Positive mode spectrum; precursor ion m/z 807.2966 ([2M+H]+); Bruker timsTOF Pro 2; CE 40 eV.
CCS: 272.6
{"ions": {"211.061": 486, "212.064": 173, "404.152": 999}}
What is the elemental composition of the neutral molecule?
C17H21N7O3S
Which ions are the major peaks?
211.061 C11H7N4O+
Annotation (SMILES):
CN(C)S(=O)(=O)N1CCN(C(=O)c2ccc(-n3ncc(C#N)c3N)cc2)CC1
